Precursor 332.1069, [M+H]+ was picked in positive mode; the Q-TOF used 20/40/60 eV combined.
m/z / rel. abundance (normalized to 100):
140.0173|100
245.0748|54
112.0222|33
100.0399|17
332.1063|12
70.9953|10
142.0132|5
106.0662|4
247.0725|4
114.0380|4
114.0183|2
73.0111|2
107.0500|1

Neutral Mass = 331.0991
Precursor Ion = C16H18N3O3S+
Fragments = 245.0748 C13H13N2OS+, 140.0173 C6H6NOS+, 112.0222 C5H6NS+, 106.0662 C7H8N+, 100.0399 C4H6NO2+
Formula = C16H17N3O3S
Rdbe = 10
Groups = amide; carbamate; benzene ring; thiazole
Smiles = c1(NC(=O)c2sc(C)nc2C)ccc(CN2CCOC2=O)cc1
